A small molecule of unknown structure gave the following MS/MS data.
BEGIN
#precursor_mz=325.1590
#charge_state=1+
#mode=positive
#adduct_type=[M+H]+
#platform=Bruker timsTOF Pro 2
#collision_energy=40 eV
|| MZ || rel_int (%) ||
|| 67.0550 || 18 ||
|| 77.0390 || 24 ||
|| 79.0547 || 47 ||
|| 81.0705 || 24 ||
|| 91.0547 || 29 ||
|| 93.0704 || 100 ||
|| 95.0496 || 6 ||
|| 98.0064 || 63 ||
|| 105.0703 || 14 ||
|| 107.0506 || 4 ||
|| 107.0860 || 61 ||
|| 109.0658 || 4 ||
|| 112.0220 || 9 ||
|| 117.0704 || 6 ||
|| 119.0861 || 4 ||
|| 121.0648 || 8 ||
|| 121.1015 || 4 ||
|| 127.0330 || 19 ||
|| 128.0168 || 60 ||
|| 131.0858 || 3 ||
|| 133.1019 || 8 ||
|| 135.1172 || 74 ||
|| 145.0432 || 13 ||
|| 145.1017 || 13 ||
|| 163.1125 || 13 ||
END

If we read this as [M+H]+, the neutral should be 325.1590 - 1.0073 = 324.1517 Da.
Candidate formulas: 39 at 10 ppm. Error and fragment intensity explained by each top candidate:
C16H24N2O3S +3.0 ppm, 99%
C14H21FN6S -4.7 ppm, 83%
C10H25N6O2PS +6.1 ppm, 98%
C9H21FN8O2S +7.7 ppm, 99%
C11H22F2N6OS -8.2 ppm, 96%
Coverage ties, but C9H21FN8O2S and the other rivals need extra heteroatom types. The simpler C16H24N2O3S is right (+3.0 ppm; RDBE 6).
Interpreting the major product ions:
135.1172 C10H15+, loss of C6H10N2O3S
128.0168 C5H6NOS+, loss of C11H19NO2
107.0860 C8H11+, loss of C8H14N2O3S
98.0064 C4H4NS+, loss of C12H21NO3
93.0704 C7H9+, loss of C9H16N2O3S
91.0547 C7H7+, loss of C9H18N2O3S
79.0547 C6H7+, loss of C10H18N2O3S
Hence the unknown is OC1(C2CCCCC2)CC(C(=O)NCc2nc(CO)cs2)C1, corresponding to C16H24N2O3S.
